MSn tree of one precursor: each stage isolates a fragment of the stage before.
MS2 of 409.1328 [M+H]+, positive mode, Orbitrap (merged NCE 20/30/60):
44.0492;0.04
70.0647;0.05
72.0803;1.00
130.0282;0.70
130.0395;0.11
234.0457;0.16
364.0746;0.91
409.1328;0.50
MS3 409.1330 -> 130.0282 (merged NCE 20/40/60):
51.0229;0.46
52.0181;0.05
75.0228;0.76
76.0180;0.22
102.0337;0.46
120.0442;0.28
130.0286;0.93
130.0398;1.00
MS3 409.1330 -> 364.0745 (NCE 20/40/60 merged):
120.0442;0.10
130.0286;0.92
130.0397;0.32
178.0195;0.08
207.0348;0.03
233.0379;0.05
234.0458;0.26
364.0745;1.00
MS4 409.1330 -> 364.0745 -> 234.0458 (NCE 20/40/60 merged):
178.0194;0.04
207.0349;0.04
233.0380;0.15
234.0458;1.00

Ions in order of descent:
C21H21N4O3S+ -(C2H7N)-> C19H14N3O3S+ -(C8H4NO)-> C11H10N2O2S+
FORMULA: C21H20N4O3S
SMILES: CN(C)CCN(C(=O)c1ccc(C#N)cc1)c1nc2cc3c(cc2s1)OCCO3
